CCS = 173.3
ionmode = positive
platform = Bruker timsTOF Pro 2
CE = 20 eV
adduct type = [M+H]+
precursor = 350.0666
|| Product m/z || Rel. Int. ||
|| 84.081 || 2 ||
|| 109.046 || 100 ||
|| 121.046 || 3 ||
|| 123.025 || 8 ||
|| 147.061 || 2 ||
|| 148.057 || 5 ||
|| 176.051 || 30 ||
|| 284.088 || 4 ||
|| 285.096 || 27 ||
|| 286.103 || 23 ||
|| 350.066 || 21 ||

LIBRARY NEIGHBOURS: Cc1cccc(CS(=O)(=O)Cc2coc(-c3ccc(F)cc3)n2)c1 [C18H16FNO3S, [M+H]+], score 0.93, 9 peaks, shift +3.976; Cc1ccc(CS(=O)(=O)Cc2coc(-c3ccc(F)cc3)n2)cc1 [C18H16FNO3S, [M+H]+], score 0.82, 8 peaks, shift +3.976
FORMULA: C17H13F2NO3S
GROUPS: sulfone; benzene ring; aryl fluoride
SMILES: O=S(=O)(Cc1ccc(F)cc1)Cc1coc(-c2ccc(F)cc2)n1
